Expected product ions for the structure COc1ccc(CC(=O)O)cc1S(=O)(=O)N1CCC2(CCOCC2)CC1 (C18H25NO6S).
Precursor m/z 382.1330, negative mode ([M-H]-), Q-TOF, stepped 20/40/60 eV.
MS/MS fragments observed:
[
105.0331, 17 C7H5O-
105.0378, 7
168.9945, 9
168.9986, 42
218.0834, 13
323.1186, 100 C16H21NO4S-
338.1392, 19 C17H24NO4S-
]
